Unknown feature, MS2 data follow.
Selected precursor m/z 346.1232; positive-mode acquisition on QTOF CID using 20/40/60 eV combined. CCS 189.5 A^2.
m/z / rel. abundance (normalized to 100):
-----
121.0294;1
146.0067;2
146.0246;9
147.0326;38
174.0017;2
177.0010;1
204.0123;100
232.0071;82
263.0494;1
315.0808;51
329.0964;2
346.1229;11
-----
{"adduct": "[M+H]+", "formula": "C17H19N3O3S", "smiles": "CN(C(=O)c1cnc(-c2ccc3c(c2)OCO3)s1)C(CN)C1CC1"}
